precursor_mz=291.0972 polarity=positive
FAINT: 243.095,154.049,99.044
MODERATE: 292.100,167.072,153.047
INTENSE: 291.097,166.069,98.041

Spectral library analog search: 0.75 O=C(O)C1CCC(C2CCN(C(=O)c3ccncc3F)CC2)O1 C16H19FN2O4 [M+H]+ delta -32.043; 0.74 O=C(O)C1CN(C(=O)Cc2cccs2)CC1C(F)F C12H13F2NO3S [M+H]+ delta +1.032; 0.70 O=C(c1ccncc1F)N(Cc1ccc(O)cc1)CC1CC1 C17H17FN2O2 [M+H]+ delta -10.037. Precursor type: [M+H]+. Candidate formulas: C10H18F3O4P (+1.5 ppm), C20H12F2 (-2.7 ppm), C15H15FN2OS (+3.5 ppm), C8H16F2N2O7 (-9.1 ppm), C12H11FN6O2 (-9.7 ppm); 44 CHNOPSFCl formulas within 10 ppm. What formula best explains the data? C15H15FN2OS. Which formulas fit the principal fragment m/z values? 153.047 C7H6FN2O+; 98.041 C5H5FN+. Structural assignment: CCC1c2ccsc2CCN1C(=O)c1ccncc1F. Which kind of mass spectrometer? Bruker timsTOF Pro 2. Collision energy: 20 eV. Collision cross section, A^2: 170.9.
